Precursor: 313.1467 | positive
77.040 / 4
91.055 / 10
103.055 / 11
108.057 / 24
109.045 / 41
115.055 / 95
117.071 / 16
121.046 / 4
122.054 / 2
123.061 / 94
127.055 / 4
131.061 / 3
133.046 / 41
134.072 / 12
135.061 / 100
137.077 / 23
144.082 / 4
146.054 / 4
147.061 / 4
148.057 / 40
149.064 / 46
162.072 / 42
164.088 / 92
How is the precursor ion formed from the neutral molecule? [M+H]+. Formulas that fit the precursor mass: C17H17FN4O (+2.5 ppm), C10H25N4O3PS (+3.0 ppm), C12H23F2N2O3P (-6.4 ppm), C13H23ClF2N2O2 (-7.0 ppm); 35 CHNOPSFCl formulas within 10 ppm. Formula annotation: C17H17FN4O. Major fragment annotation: 164.088 C10H11FN+; 135.061 C9H8F+; 123.061 C8H8F+. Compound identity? 7-fluoro-2-{[3-(1-methyl-1H-pyrazol-4-yl)-1,2-oxazol-5-yl]methyl}-1,2,3,4-tetrahydroisoquinoline. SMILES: Cn1cc(-c2cc(CN3CCc4ccc(F)cc4C3)on2)cn1. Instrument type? Bruker timsTOF Pro 2. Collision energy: 60 eV. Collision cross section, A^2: 180.6.
